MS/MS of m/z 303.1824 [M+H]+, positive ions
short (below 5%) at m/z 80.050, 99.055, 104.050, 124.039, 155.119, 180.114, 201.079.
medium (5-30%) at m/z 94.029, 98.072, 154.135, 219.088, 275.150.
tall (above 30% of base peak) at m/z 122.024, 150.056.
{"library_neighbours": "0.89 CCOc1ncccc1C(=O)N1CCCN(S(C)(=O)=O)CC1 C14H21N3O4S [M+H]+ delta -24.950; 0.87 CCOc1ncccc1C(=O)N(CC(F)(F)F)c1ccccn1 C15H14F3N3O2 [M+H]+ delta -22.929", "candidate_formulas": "C9H22N10S (+0.5 ppm), C8H24ClFN8O (+1.9 ppm), C16H22N4O2 (+2.8 ppm), C13H26ClF3N2 (+4.8 ppm), C11H20F2N8 (-9.2 ppm); 17 CHNOPSFCl formulas within 10 ppm", "formula": "C16H22N4O2", "precursor_ion": "C16H23N4O2+", "fragments": "275.150 C14H19N4O2+; 219.088 C10H11N4O2+; 154.135 C8H16N3+; 150.056 C8H8NO2+; 124.039 C6H6NO2+; 122.024 C6H4NO2+; 98.072 C4H8N3+; 94.029 C5H4NO+", "neutral_losses": "C2H4 (ethylene) to 275.150", "smiles": "CCOc1ncccc1C(=O)Nc1cc(C(C)(C)C)nn1C", "instrument": "Bruker timsTOF Pro 2", "collision_energy": "40 eV", "ccs": "178.3"}
